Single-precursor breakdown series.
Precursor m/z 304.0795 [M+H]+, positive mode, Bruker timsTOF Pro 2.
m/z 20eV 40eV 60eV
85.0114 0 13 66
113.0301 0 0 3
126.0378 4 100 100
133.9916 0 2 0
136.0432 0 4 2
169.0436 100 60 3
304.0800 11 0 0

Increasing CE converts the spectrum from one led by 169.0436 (C7H9N2OS+) to one led by 126.0378 (C6H8NS+).
fragments: 169.0436 C7H9N2OS+; 126.0378 C6H8NS+
formula: C11H17N3O3S2
smiles: Cc1nc(CCNC(=O)N2CCS(=O)(=O)CC2)cs1
name: N-[2-(2-methyl-1,3-thiazol-4-yl)ethyl]-1,1-dioxo-1lambda6-thiomorpholine-4-carboxamide
